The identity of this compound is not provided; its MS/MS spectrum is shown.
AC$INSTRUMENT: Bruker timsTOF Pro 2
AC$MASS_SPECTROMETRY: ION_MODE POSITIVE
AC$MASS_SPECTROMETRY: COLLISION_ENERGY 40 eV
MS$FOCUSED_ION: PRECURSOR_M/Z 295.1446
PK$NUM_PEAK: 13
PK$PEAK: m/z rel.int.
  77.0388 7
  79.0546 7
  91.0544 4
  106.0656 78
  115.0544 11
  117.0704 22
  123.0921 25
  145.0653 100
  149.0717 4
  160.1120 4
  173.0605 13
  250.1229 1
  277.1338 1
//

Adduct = [M+H]+
Precursor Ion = C18H19N2O2+
Diagnostic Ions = 77.0388 = phenyl
Formula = C18H18N2O2
Smiles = Cc1ccnc(CNC(=O)Cc2coc3cc(C)ccc23)c1
